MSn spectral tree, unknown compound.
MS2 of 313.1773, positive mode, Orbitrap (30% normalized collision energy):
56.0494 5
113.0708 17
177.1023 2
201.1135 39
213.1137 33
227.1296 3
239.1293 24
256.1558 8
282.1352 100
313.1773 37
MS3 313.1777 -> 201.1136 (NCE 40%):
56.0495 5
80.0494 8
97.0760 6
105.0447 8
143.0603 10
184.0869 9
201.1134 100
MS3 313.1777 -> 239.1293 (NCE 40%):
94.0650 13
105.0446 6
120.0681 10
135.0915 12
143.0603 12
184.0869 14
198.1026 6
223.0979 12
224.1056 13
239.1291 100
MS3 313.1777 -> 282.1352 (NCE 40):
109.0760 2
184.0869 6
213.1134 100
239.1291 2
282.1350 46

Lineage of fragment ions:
C16H21N6O+ -(C5H8N2O)-> C11H13N4+
C16H21N6O+ -(C2H6N2O)-> C14H15N4+
C16H21N6O+ -(CH5N)-> C15H16N5O+
- Which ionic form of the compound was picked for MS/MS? [M+H]+
- Assigned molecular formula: C16H20N6O
- Molecular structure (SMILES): CNC(=O)NC1CN(c2nc(-c3ccncc3)nc(C)c2C)C1
